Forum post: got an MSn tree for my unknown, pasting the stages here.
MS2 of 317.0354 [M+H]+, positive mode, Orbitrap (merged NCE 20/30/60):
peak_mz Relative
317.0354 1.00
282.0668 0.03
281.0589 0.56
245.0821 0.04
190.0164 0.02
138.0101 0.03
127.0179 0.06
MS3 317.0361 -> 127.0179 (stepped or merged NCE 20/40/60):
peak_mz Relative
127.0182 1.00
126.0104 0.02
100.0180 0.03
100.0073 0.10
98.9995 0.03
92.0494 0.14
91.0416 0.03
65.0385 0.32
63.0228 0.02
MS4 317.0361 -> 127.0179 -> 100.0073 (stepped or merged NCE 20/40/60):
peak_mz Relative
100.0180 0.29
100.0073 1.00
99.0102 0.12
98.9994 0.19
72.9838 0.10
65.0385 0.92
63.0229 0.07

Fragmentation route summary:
C15H11Cl2N4+ -(C9H5ClN3)-> C6H6ClN+ -(CHN)-> C5H5Cl+
{"formula": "C15H10Cl2N4", "smiles": "Clc1cccc(Nc2nccc(-c3ccnc(Cl)c3)n2)c1"}
